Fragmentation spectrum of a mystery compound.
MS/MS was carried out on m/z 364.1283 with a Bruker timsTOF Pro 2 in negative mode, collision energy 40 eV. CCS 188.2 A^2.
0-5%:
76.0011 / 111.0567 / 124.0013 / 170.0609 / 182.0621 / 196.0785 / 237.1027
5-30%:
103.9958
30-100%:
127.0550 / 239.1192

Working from [M-H]-: M = 364.1283 + 1.0073 = 365.1356 Da.
formula_candidates=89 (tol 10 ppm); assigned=C18H18F3N3O2; error=+1.3 ppm; rdbe=10
Major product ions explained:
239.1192 C15H15N2O-, loss of C3H2F3NO
170.0609 C11H8NO-, loss of C7H9F3N2O
127.0550 C10H7-, loss of C8H10F3N3O2
111.0567 C5H7N2O-, loss of C13H10F3NO
103.9958 C3F2NO-, loss of C15H17FN2O
Which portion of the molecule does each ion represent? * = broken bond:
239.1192 *N1CCN(C(=O)c2cccc3ccccc23)CC1
170.0609 *N(*)C(=O)c1cccc2ccccc12
127.0550 *c1cccc2ccccc12
Structure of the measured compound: 4-(naphthalene-1-carbonyl)-N-(2,2,2-trifluoroethyl)piperazine-1-carboxamide, C18H18F3N3O2, O=C(NCC(F)(F)F)N1CCN(C(=O)c2cccc3ccccc23)CC1.
